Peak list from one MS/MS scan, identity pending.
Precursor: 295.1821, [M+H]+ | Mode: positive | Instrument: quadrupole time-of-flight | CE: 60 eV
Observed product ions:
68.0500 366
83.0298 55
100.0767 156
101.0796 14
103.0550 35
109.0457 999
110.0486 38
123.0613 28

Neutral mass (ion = [M+H]+): 295.1821 - 1.0073 = 294.1748 Da.
Taking C16H23FN2O2 from the 14 candidates at 10 ppm (+1.6 ppm error, RDBE 6).
How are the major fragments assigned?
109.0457 C7H6F+, loss of C9H18N2O2; fluorobenzyl
100.0767 C5H10NO+, loss of C11H14FNO
68.0500 C4H6N+, loss of C12H18FNO2
Verdict: c1ccc(F)c(C(C)(C)CNC(=O)C2CC(OC)CN2)c1 (formula C16H23FN2O2).
